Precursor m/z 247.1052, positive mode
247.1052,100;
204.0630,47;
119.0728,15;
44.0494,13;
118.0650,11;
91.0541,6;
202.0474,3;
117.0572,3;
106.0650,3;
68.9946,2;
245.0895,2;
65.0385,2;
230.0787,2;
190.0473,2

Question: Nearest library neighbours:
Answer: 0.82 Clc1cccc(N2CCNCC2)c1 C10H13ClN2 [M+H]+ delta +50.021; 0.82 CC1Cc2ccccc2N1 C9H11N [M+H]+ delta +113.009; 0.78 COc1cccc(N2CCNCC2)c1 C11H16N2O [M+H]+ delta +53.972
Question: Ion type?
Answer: [M+H]+
Question: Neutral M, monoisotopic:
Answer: 246.0980
Question: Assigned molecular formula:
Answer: C11H13F3N2O
Question: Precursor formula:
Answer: C11H14F3N2O+
Question: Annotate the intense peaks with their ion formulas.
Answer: 204.0630 C9H9F3NO+, 202.0474 C9H7F3NO+, 119.0728 C8H9N+, 118.0650 C8H8N+, 44.0494 C2H6N+
Question: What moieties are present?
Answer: secondary amine, aniline nitrogen, benzene ring, piperazine, trifluoromethyl
Question: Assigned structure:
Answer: FC(F)(F)Oc1ccc(N2CCNCC2)cc1
Question: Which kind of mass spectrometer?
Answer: Orbitrap ID-X, MSn scans merged into one pseudo-MS2
Question: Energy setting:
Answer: merged NCE 20/40/45/60
